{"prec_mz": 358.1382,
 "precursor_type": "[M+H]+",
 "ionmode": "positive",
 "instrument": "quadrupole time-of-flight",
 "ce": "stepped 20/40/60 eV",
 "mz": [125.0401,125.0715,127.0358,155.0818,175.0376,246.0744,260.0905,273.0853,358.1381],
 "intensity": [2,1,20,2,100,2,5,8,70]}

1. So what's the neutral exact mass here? 357.1300
2. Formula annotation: C16H18F3N3O3
3. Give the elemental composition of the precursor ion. C16H19F3N3O3+
4. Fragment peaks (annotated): 260.0905 C12H13F3NO2+, 175.0376 C8H6F3O+, 127.0358 C7H5F2+
5. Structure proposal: CCc1nnc(C2CN(Cc3cc(O)cc(C(F)(F)F)c3)CCO2)o1
